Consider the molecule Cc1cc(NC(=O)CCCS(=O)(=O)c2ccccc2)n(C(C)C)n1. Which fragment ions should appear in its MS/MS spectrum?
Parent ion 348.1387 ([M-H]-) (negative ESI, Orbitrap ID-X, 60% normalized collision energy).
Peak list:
63.962 / 48 = O2S-; 93.034 / 14; 141.001 / 100 = C6H5O2S-
